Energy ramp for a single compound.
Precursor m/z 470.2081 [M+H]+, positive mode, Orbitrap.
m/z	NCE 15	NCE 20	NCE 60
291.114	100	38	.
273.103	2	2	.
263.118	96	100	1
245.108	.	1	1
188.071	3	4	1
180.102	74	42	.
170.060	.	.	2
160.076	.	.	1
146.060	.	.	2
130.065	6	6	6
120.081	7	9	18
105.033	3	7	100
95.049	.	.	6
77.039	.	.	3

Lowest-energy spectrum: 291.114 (C18H15N2O2+) on top. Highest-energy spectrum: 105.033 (C7H5O+) on top.
fragments	291.114 C18H15N2O2+; 263.118 C17H15N2O+; 180.102 C10H14NO2+; 120.081 C8H10N+; 105.033 C7H5O+
formula	C28H27N3O4
smiles	O=C(OC)C(Cc1ccccc1)NC(=O)C(Cc1c[nH]c2ccccc12)NC(=O)c1ccccc1
